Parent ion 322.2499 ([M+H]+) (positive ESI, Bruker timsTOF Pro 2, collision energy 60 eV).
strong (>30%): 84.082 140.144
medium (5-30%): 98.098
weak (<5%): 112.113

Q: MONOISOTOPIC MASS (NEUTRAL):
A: 321.2416
Q: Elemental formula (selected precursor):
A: C18H32N3O2+
Q: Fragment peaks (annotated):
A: 140.144 C9H18N+, 112.113 C7H14N+, 98.098 C6H12N+, 84.082 C5H10N+
Q: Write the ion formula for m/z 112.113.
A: C7H14N+
Q: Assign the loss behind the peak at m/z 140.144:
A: C9H14N2O2
Q: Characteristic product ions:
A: 84.082 = tetrahydropyridinium (piperidine type)
Q: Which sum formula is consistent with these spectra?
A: C18H31N3O2
Q: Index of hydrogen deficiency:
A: 5
Q: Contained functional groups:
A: amide; tertiary amine; piperidine; furan
Q: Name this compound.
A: 1-butyl-N-[2-(dimethylamino)-2-(furan-2-yl)ethyl]piperidine-2-carboxamide
Q: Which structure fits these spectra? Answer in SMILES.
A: CCCCN1CCCCC1C(=O)NCC(c1ccco1)N(C)C
